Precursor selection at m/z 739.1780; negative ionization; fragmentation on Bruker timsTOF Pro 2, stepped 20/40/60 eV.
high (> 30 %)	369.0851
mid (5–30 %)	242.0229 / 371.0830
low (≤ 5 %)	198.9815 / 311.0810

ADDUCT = [2M-H]-
FORMULA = C16H19ClN2O6
SMILES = CN(CC(=O)O)CC1CN(C(=O)c2cc(Cl)c3c(c2)OCO3)CCO1
